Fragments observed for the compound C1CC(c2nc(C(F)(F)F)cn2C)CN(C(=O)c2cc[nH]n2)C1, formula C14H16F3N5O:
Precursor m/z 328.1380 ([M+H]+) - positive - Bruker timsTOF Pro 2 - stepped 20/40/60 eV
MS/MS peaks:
peak_mz <- c(328.1391, 95.0246, 205.0955, 234.1215, 288.1260, 308.1327, 163.0483, 217.0954, 195.0936, 164.0556, 185.0880, 175.0875)
int <- c(100, 63, 39, 32, 31, 19, 11, 11, 7, 5, 4, 4)
